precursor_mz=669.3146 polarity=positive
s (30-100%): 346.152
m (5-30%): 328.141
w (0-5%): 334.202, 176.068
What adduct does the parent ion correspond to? [2M+Na]+. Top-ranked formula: C19H21N3O2. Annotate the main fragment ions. 346.152 C19H21N3NaO2+; 328.141 C19H19N3NaO+. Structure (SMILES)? O=C(CN1CCCCCC1=O)Nc1ccc(-c2ccccc2)cn1. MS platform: Bruker timsTOF Pro 2. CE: 20/40/60 eV combined. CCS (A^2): 259.7.
